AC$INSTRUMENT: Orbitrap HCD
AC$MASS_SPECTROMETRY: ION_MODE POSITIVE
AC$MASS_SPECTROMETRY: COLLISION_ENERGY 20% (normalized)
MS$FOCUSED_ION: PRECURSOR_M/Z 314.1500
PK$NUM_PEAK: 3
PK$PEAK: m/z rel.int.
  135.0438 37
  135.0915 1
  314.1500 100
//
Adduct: [M+H]+
Neutral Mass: 313.1426
Precursor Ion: C17H20N3O3+
Fragments: 135.0438 C8H7O2+
Diagnostic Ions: 135.0438 = methylenedioxybenzyl or methoxybenzoyl
Formula: C17H19N3O3
Rdbe: 10
Groups: amide, benzene ring, imidazole
Smiles: Cc1nc2c([nH]1)CC(C(=O)NCc1ccc3c(c1)OCO3)CC2
